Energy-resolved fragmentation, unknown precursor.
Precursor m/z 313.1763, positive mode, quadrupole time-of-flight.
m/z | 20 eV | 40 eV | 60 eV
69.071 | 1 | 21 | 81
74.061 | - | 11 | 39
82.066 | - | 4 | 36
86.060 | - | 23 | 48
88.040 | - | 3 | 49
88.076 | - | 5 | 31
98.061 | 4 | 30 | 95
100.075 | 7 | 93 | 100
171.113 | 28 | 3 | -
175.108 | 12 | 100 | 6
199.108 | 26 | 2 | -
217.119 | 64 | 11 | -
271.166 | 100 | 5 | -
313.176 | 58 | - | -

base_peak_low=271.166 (C13H23N2O4+); base_peak_high=100.075 (C5H10NO+)
Q: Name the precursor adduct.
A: [M+H]+
Q: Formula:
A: C15H24N2O5
Q: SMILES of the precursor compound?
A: CC(=O)N(CC(=O)O)CC1CN(C(=O)C2CC(C)C2)CCO1
